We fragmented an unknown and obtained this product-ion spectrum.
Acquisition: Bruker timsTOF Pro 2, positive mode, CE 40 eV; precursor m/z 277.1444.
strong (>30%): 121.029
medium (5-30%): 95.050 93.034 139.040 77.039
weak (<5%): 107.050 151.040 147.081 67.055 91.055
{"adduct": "[M+H]+", "fragments": "139.040 C7H7O3+; 121.029 C7H5O2+; 95.050 C6H7O+; 93.034 C6H5O+; 77.039 C6H5+", "formula": "C16H20O4", "groups": "ester; benzene ring", "smiles": "O=C(OCC1CC1)c1ccc(OC2CCOCC2)cc1"}
